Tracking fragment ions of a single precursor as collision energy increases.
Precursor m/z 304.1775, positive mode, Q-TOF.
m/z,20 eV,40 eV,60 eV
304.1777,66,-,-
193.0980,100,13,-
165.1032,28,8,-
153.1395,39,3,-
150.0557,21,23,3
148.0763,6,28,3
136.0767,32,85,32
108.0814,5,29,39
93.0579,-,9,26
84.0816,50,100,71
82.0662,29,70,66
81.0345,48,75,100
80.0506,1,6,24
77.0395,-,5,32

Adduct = [M+H]+
Fragments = 93.0579 C6H7N+, 84.0816 C5H10N+, 82.0662 C5H8N+, 81.0345 C5H5O+, 80.0506 C5H6N+
Formula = C15H21N5O2
Smiles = Cc1c(C(=O)N(C)Cc2ccco2)nnn1C1CCNCC1
Name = N-[(furan-2-yl)methyl]-N,5-dimethyl-1-(piperidin-4-yl)-1H-1,2,3-triazole-4-carboxamide
